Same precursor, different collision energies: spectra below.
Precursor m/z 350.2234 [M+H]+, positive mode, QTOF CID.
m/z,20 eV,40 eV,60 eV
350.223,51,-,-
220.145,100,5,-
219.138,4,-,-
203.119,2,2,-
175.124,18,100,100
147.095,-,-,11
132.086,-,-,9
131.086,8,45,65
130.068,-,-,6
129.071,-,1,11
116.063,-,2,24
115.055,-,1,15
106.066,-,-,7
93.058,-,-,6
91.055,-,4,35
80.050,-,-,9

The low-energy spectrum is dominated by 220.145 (C12H18N3O+), the high-energy spectrum by 175.124 (C11H15N2+).
fragments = 220.145 C12H18N3O+, 175.124 C11H15N2+, 147.095 C9H11N2+, 131.086 C10H11+, 129.071 C10H9+, 116.063 C9H8+, 115.055 C9H7+, 91.055 C7H7+
formula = C22H27N3O
name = N-(4-methyl-2,3-dihydro-1H-inden-1-yl)-2-(pyridin-4-yl)azepane-1-carboxamide
smiles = Cc1cccc2c1CCC2NC(=O)N1CCCCCC1c1ccncc1
